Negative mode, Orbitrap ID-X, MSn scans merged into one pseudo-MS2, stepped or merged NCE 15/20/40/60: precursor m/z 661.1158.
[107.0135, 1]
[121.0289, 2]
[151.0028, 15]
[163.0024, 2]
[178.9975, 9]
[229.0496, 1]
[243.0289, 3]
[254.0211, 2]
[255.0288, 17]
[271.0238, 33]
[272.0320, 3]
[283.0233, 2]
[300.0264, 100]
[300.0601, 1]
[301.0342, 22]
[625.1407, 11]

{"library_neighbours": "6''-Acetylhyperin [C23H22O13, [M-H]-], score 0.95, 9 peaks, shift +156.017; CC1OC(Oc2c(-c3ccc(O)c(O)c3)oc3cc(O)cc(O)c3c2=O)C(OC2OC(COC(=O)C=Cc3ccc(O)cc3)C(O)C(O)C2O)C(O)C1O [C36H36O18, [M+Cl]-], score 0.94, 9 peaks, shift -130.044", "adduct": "[M+Cl]-", "formula": "C27H30O17", "fragments": "271.0238 C14H7O6-, 151.0028 C7H3O4-", "diagnostic_ions": "151.0028 = flavonoid A-ring RDA ion (1,3A-)", "groups": "phenol; alcohol; glycoside; benzene ring", "smiles": "O=c1c(OC2OC(COC3OC(CO)C(O)C(O)C3O)C(O)C(O)C2O)c(-c2ccc(O)c(O)c2)oc2cc(O)cc(O)c12", "name": "Quercetin 3-gentiobioside", "reported_from": "Vicia faba, Vachellia tortilis, Arnica viscosa and others"}
